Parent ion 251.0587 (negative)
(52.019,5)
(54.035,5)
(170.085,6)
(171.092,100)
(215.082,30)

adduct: [M+Cl]-
neutral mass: 216.0899
formula: C12H12N2O2
neutral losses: ClH (hydrogen chloride) to 215.082
smiles: Cc1cccc(-c2nc(C(=O)O)c(C)[nH]2)c1
instrument: Orbitrap ID-X, MSn scans merged into one pseudo-MS2
collision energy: NCE 15/20/40/60 merged
